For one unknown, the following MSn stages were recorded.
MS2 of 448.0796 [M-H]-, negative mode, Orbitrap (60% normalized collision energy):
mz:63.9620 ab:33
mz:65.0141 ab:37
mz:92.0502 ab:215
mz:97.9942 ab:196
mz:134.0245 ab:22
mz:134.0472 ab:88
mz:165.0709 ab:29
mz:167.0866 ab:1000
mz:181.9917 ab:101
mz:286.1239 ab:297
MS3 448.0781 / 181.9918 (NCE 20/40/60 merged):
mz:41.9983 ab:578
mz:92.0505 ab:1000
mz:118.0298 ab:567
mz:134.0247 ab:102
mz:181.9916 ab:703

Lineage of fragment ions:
C23H18N3O3S2-, minus C16H14N2S gives C7H4NO3S-
Predicted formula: C23H19N3O3S2
Translate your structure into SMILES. O=C(Nc1ccc(S(=O)(=O)Nc2nccs2)cc1)C(c1ccccc1)c1ccccc1
